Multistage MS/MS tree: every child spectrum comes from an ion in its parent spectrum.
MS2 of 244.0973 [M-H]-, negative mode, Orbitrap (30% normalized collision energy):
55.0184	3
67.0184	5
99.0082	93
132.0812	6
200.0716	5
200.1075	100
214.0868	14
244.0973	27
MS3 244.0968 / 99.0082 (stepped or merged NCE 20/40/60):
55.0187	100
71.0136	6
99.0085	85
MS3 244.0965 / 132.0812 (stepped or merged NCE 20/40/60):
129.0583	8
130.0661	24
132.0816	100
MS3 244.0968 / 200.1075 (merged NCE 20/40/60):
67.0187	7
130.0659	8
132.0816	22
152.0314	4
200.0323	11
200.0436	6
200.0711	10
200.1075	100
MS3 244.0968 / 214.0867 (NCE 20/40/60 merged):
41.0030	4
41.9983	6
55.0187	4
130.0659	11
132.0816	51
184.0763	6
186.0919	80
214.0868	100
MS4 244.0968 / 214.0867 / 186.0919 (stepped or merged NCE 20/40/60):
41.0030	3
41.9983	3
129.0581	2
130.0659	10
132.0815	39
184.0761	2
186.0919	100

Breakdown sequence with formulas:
C14H14NO3-, minus C10H11N gives C4H3O3-
C14H14NO3-, minus C5H4O3 gives C9H10N-
C14H14NO3-, minus CO2 gives C13H14NO-
C14H14NO3-, minus CH2O gives C13H12NO2-, minus CO gives C12H12NO-
What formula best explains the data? C14H15NO3. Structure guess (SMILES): O=C(O)C1CC(=O)N(c2ccc3c(c2)CCC3)C1. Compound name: 1-(2,3-dihydro-1H-inden-5-yl)-5-oxopyrrolidine-3-carboxylic acid.
